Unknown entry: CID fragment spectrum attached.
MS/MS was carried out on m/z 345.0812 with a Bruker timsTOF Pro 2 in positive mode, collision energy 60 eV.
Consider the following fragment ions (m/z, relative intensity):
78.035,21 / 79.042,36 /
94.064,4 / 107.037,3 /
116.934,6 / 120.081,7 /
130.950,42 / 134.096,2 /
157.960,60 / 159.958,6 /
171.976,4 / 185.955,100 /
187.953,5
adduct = [M+H]+
neutral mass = 344.0736
precursor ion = C14H22BrN2O3+
fragments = 185.955 C6H5BrNO+; 157.960 C5H5BrN+; 79.042 C5H5N+
formula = C14H21BrN2O3
rdbe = 5
groups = amide; methoxy; morpholine; aryl bromide
smiles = C1(COC)CN(C(=O)c2cc(Br)cn2C)CC(C)(C)O1
